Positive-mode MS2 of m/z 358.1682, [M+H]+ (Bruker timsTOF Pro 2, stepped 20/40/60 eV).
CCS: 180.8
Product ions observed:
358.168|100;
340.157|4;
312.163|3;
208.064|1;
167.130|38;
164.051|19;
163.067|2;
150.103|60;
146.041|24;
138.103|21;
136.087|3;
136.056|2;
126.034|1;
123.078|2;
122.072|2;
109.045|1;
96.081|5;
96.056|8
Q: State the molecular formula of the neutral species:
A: C18H20FN5O2
Q: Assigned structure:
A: O=C1CC(C(=O)NCc2nnc3n2CCCCC3)c2ccc(F)cc2N1
